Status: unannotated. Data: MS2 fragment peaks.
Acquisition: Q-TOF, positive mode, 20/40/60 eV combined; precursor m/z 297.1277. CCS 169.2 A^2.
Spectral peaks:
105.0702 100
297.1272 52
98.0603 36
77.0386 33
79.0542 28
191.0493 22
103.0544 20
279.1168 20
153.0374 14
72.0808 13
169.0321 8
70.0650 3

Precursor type [M+H]+; M(neutral) = 297.1277 - 1.0073 = 296.1204 Da.
33 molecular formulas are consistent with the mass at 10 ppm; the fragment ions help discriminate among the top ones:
C12H14F2N6O +2.4 ppm, 95%
C14H20N2O3S +3.2 ppm, 100%
C8H21N6O2PS +6.7 ppm, 86%
Fragment-based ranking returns C14H20N2O3S; error = +3.2 ppm, RDBE = 6.
Working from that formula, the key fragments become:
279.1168 C14H19N2O2S+, loss of water (H2O)
153.0374 C8H9OS+, loss of C6H12N2O2
105.0702 C8H9+, loss of C6H12N2O3S
103.0544 C8H7+, loss of C6H14N2O3S
98.0603 C5H8NO+, loss of C9H13NO2S
77.0386 C6H5+, loss of C8H16N2O3S; phenyl
72.0808 C4H10N+, loss of C10H11NO3S
Structural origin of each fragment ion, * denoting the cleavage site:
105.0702 *c1cc(C)ccc1C
103.0544 *c1cc(C)ccc1C
98.0603 *C(=O)N1CCCC1
72.0808 *N1CCCC1
Answer: C14H20N2O3S, Cc1ccc(C)c(S(=O)(=O)NCC(=O)N2CCCC2)c1
